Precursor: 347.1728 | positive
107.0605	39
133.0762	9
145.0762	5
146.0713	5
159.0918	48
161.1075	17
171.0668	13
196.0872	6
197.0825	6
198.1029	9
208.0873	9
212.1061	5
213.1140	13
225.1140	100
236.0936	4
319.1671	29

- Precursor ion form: [M+H]+
- Exact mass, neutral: 346.1654
- Formula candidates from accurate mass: C13H29F2N2O2PS (-0.1 ppm), C18H18N8 (+0.2 ppm), C14H29ClF2N2OS (-0.6 ppm), C15H27N2O5P (-0.7 ppm), C15H24F2N4OS (+4.7 ppm); 26 CHNOPSFCl formulas within 5 ppm
- Molecular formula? C18H18N8
- Inferred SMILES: c1ccc(NCC2CCN(c3nc4ccccc4n4nnnc34)C2)nc1
- Instrument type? Orbitrap ID-X
- Which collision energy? NCE 30%
